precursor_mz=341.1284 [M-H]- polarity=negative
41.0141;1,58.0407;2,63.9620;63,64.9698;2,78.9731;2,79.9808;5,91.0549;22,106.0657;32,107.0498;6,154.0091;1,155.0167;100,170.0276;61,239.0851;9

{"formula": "C14H22N4O4S", "precursor_ion": "C14H21N4O4S-", "fragments": "170.0276 C7H8NO2S-; 155.0167 C7H7O2S-; 91.0549 C7H7-; 79.9808 H2NO2S-; 63.9620 O2S-", "smiles": "COC(=O)C(CCCN=C(N)N)NS(=O)(=O)c1ccc(C)cc1", "name": "Tame", "instrument": "Orbitrap ID-X", "collision_energy": "NCE 60"}
